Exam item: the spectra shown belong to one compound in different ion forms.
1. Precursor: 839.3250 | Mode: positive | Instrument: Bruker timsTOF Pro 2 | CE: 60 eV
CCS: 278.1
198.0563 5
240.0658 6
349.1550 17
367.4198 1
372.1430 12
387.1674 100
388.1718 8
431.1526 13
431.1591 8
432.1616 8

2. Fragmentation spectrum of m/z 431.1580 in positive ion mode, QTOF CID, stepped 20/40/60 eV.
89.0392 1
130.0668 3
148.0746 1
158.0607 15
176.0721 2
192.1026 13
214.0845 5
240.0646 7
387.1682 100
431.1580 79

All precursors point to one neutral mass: 408.1679 from 839.3250 as [2M+Na]+; 408.1688 from 431.1580 as [M+Na]+.
Question: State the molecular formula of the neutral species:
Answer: C23H24N2O5
Question: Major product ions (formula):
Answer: from the [M+Na]+ precursor, 387.1682 C22H24N2NaO3+; 240.0646 C14H10NO3+; 214.0845 C11H13NNaO2+; 192.1026 C11H14NO2+; 158.0607 C10H8NO+
Question: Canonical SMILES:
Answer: COc1cc2c(cc1OC)C(CC(=O)O)N(C(=O)c1cc3ccccc3n1C)CC2
